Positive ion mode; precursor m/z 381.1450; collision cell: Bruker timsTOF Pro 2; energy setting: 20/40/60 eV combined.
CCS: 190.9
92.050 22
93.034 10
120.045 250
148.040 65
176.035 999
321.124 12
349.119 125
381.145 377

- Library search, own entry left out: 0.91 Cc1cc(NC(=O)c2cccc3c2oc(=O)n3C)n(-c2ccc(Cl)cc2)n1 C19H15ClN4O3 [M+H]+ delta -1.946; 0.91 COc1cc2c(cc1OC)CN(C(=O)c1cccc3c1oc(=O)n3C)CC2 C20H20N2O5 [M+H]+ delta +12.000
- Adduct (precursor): [M+H]+
- Formulas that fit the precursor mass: C21H20N2O5 (+1.3 ppm), C18H27ClF2O2S (-2.9 ppm), C18H24ClF3O3 (+2.9 ppm), C11H22Cl2N10O (+5.8 ppm); 128 CHNOPSFCl formulas within 10 ppm
- Molecular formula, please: C21H20N2O5
- Main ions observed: 349.119 C20H17N2O4+, 176.035 C9H6NO3+, 148.040 C8H6NO2+, 120.045 C7H6NO+
- Any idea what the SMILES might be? COC(=O)C1CN(C(=O)c2cccc3c2oc(=O)n3C)CC1c1ccccc1
